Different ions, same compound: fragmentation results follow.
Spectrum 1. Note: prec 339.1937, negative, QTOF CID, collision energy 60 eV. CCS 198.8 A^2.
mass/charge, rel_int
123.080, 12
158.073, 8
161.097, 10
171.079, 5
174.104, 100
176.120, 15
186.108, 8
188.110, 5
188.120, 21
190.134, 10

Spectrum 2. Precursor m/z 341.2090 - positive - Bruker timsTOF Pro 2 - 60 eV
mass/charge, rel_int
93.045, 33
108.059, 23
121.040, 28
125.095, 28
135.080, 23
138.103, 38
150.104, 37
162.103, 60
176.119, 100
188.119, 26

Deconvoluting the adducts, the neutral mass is 340.2010 from 339.1937 as [M-H]-, 340.2017 from 341.2090 as [M+H]+.
{"formula": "C18H24N6O", "fragments": "from the [M-H]- precursor, 190.134 C11H16N3-, 188.120 C11H14N3-, 176.120 C10H14N3-, 174.104 C10H12N3-, 123.080 C8H11O-", "smiles": "Cc1ccc(C(=O)N2CC(c3nc(C(C)C)n[nH]3)C(C3CC3)C2)nn1", "name": "3-[(3R,4R)-3-cyclopropyl-4-[3-(propan-2-yl)-1H-1,2,4-triazol-5-yl]pyrrolidine-1-carbonyl]-6-methylpyridazine"}
